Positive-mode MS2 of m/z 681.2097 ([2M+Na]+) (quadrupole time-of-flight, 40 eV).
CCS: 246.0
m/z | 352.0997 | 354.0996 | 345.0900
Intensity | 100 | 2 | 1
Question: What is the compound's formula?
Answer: C15H20FNO4S
